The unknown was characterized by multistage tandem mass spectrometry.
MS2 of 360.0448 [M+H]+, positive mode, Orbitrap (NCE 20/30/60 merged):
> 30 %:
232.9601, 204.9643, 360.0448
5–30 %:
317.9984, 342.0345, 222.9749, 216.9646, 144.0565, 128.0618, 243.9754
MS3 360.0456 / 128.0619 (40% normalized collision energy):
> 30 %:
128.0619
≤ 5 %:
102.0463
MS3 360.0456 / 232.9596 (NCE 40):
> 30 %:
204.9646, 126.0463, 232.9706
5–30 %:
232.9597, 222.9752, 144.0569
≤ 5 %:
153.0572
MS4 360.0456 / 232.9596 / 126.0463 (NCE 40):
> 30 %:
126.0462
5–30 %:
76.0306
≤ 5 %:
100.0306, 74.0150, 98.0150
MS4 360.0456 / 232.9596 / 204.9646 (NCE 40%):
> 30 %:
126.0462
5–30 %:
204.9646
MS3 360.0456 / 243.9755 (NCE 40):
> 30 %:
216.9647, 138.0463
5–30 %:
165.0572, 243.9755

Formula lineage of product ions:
C15H15BrN5O+, minus C5H7BrN5O gives C10H8+
C15H15BrN5O+, minus C4H9N5 gives C11H6BrO+, minus CBrO gives C10H6+
C15H15BrN5O+, minus C4H9N5 gives C11H6BrO+, minus CO gives C10H6Br+
{"formula": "C15H14BrN5O", "smiles": "CCCn1nnc(NC(=O)c2cccc3c(Br)cccc23)n1"}
